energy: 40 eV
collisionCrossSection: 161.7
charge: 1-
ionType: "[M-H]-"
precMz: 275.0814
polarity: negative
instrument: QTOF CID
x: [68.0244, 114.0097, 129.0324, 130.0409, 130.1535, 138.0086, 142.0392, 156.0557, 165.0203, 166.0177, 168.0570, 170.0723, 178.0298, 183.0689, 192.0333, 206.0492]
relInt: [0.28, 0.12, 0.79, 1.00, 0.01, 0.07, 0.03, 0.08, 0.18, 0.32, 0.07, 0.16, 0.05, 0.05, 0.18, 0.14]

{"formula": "C12H13ClN6", "fragments": "130.0409 C7H4N3-; 129.0324 C7H3N3-; 68.0244 C2H2N3-", "name": "5-chloro-2-methyl-6-{[3-(1H-1,2,3-triazol-1-yl)propyl]amino}pyridine-3-carbonitrile", "smiles": "Cc1nc(NCCCn2ccnn2)c(Cl)cc1C#N"}
